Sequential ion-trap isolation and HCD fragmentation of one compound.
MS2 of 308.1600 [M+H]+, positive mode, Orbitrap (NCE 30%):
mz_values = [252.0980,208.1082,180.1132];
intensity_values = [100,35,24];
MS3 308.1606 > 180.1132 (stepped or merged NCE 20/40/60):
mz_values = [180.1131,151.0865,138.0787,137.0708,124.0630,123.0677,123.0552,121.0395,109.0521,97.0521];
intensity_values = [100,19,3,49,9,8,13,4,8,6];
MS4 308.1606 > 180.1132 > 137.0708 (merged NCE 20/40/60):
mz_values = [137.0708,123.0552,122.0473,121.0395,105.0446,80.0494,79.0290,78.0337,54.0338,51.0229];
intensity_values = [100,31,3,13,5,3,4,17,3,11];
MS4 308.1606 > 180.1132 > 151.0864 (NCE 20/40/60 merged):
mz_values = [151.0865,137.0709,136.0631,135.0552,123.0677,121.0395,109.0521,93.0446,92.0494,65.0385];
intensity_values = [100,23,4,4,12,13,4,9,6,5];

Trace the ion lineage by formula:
C15H22N3O4+ -(C6H8O3)-> C9H14N3O+ -(C2H5N)-> C7H9N2O+
C15H22N3O4+ -(C6H8O3)-> C9H14N3O+ -(CH3N)-> C8H11N2O+
Formula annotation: C15H21N3O4
Library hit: Tert-butyl 4-(2-methoxypyridin-4-yl)-3-oxopiperazine-1-carboxylate
Enter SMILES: COc1cc(N2CCN(C(=O)OC(C)(C)C)CC2=O)ccn1
